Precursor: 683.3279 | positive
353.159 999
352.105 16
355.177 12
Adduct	[2M+Na]+
Neutral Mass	330.1692
Formula	C17H22N4O3
Fragments	353.159 C17H22N4NaO3+
Instrument	Bruker timsTOF Pro 2
Collision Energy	20 eV
Ccs	252.3
